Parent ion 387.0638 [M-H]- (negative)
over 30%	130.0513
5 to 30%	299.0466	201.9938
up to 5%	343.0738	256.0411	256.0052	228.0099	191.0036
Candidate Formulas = C13H10FN10O2P (+0.2 ppm), C16H15F3N2O4S (+1.6 ppm), C14H12F4N6OS (-4.8 ppm), C14H18ClF4N2O2P (-5.1 ppm), C11H22Cl2N6OS2 (+9.6 ppm); 209 CHNOPSFCl formulas within 10 ppm
Formula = C16H15F3N2O4S
Rdbe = 9
Smiles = O=C(O)C1CN(C(=O)CCc2nc3cc(C(F)(F)F)ccc3s2)CCO1
Name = 4-{3-[5-(trifluoromethyl)-1,3-benzothiazol-2-yl]propanoyl}morpholine-2-carboxylic acid
Instrument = Bruker timsTOF Pro 2
Collision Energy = 40 eV
Ccs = 186.5
